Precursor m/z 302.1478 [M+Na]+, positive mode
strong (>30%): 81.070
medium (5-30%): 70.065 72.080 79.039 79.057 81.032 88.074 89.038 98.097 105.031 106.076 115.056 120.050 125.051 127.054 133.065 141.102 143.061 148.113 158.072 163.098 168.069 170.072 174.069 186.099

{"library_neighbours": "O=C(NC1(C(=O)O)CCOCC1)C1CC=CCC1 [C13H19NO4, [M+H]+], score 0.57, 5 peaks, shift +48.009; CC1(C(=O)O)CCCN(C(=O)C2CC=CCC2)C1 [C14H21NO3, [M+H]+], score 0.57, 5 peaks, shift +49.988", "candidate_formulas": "C14H21N3O3 (+1.0 ppm), C8H22N7O2P (+4.7 ppm), C14H24ClF2N (+7.3 ppm); 11 CHNOPSFCl formulas within 10 ppm", "formula": "C14H21N3O3", "precursor_ion": "C14H21N3NaO3+", "fragments": "141.102 C7H13N2O+; 81.070 C6H9+; 72.080 C4H10N+", "groups": "amide", "name": "N-[(1-butanamidocyclopentyl)methyl]-1,2-oxazole-3-carboxamide", "smiles": "c1conc1C(=O)NCC1(NC(=O)CCC)CCCC1", "instrument": "Bruker timsTOF Pro 2", "collision_energy": "60 eV", "ccs": "174.8"}
